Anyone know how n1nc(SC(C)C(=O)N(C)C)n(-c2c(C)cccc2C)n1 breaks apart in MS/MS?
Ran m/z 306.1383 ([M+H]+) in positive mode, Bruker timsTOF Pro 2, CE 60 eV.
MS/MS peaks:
72.044 <100> [C3H6NO+], 72.081 <40> [C4H10N+], 76.021 <32>, 91.054 <27> [C7H7+], 131.061 <23>, 145.077 <22>, 163.033 <19>, 146.083 <19>, 132.082 <15>, 132.068 <15>,
147.092 <15>, 105.070 <14> [C8H9+]
Ion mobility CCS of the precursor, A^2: 166.3
